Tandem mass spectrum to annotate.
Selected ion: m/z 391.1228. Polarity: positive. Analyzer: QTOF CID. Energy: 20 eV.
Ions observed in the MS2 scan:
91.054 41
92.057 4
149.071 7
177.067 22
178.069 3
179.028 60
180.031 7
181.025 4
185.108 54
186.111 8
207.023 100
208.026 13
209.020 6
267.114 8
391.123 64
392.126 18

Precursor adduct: [M+H]+. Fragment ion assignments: 185.108 C12H13N2+, 179.028 C8H7N2OS+, 149.071 C8H9N2O+, 91.054 C7H7+. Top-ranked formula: C21H18N4O2S. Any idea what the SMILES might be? o1nc(-c2ccsc2)nc1CCC(=O)N(Cc1ccccc1)c1ccccn1.
